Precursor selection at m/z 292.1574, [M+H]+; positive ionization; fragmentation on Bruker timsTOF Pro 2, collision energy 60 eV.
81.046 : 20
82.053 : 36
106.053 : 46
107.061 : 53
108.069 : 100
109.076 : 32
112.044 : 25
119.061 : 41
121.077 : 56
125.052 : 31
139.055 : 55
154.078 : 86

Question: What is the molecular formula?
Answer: C14H18FN5O
Question: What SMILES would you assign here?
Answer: CCc1ncnc(NCC2CCOC2c2ncc[nH]2)c1F
